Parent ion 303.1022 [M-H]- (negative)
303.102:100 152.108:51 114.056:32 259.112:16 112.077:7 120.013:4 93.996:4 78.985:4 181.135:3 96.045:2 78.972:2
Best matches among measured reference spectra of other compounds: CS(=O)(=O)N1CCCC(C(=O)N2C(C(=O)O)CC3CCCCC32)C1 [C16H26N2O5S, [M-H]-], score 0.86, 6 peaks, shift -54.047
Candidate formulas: C12H20N2O5S (+0.6 ppm), C10H17ClF4N4 (+5.6 ppm), C8H13F5N6O (+7.8 ppm); 53 CHNOPSFCl formulas within 10 ppm
So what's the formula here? C12H20N2O5S
Fragmentation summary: 259.112 C11H19N2O3S-, 152.108 C9H14NO-, 114.056 C5H8NO2-
Q: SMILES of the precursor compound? C1CC(C(=O)N(CC(=O)O)C2CC2)CN(S(C)(=O)=O)C1
Instrument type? Bruker timsTOF Pro 2
Energy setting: stepped 20/40/60 eV
CCS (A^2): 166.7
